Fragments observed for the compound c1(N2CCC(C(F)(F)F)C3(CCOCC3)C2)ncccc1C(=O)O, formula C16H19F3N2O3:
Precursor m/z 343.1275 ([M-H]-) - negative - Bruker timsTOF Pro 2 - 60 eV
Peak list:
| MZ | Relative | Ion |
| :-: | :-: | :-: |
| 93.0464 | 0.55 |  |
| 105.0449 | 0.02 | C6H5N2- |
| 119.0614 | 0.11 | C7H7N2- |
| 131.0594 | 0.03 |  |
| 143.0618 | 0.05 | C9H7N2- |
| 148.0554 | 0.04 |  |
| 159.0930 | 1.00 | C10H11N2- |
| 171.0916 | 0.09 | C11H11N2- |
| 193.0763 | 0.09 | C13H9N2- |
| 207.0919 | 0.03 | C14H11N2- |
| 209.1088 | 0.06 | C14H13N2- |
CCS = 172.2
